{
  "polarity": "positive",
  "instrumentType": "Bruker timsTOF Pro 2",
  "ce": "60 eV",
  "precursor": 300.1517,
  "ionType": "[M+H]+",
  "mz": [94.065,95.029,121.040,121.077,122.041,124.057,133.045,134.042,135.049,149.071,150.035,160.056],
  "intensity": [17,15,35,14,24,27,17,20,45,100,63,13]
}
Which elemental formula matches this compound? C17H18FN3O. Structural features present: amide; benzene ring; pyrazole; aryl fluoride. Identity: 6-fluoro-1-{4H,5H,6H,7H-pyrazolo[1,5-a]pyridine-3-carbonyl}-1,2,3,4-tetrahydroquinoline. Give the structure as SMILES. O=C(c1cnn2c1CCCC2)N1CCCc2cc(F)ccc21.
